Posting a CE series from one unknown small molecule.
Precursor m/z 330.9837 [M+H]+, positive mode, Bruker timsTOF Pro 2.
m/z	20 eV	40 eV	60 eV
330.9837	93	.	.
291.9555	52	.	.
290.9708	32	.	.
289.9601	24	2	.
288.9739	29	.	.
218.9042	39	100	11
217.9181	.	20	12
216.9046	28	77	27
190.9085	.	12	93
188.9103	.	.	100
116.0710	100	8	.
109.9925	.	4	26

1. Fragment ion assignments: 288.9739 C10H11BrClN2O+; 216.9046 C7H3BrClO+; 188.9103 C6H3BrCl+; 109.9925 C6H3Cl+
2. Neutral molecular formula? C12H12BrClN2O2
3. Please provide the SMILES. CC(=O)N1CC(NC(=O)c2cccc(Br)c2Cl)C1
